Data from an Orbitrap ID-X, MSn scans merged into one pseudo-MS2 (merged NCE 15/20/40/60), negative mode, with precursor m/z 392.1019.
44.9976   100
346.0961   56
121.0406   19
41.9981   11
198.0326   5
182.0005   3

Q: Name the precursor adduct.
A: [M+HCOO]-
Q: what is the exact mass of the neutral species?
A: 347.1037
Q: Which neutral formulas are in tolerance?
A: C17H18ClN3O3 (+0.1 ppm), C16H18N3O4P (+0.6 ppm), C15H22FNO3S2 (+3.4 ppm); 36 CHNOPSFCl formulas within 5 ppm
Q: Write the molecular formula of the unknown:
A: C17H18ClN3O3
Q: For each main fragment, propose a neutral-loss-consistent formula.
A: 346.0961 C17H17ClN3O3-, 198.0326 C9H9ClNO2-, 182.0005 C8H5ClNO2-, 121.0406 C6H5N2O-, 41.9981 CNO-
Q: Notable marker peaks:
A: 41.9981 = cyanate
Q: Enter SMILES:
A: CCOc1ccc(C(=O)NCCNC(=O)c2ccccn2)cc1Cl
